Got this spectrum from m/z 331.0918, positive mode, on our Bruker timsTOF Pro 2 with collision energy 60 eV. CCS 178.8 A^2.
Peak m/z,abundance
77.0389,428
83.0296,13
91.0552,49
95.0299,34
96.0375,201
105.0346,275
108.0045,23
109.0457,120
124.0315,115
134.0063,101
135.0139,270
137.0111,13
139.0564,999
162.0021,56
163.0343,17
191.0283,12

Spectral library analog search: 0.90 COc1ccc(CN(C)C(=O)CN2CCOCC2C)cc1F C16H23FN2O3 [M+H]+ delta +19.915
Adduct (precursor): [M+H]+
Formulas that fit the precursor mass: C12H18F3O5P (+0.4 ppm), C17H15FN2O2S (+2.1 ppm), C12H21F2O4PS (-6.4 ppm); 82 CHNOPSFCl formulas within 10 ppm
Molecular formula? C17H15FN2O2S
Interpreted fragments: 139.0564 C8H8FO+; 135.0139 C7H5NS+; 134.0063 C7H4NS+; 124.0315 C7H5FO+; 109.0457 C7H6F+; 96.0375 C6H5F+; 95.0299 C6H4F+; 77.0389 C6H5+
What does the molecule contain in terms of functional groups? amide; methoxy; benzene ring; thiazole; aryl fluoride
Top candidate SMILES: COc1ccc(CN(C)C(=O)c2ccc3ncsc3c2)cc1F
